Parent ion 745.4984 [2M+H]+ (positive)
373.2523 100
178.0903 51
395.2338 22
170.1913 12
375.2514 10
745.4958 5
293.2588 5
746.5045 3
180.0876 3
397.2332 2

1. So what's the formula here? C19H36N2O3S
2. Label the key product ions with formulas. 293.2588 C18H33N2O+, 178.0903 C7H16NO2S+, 170.1913 C11H24N+
3. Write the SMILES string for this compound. CC1CC(CCNC(=O)NC2CCCC(S(C)(=O)=O)C2)CC(C)(C)C1
4. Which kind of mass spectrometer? Bruker timsTOF Pro 2
5. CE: stepped 20/40/60 eV
6. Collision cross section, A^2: 283.4
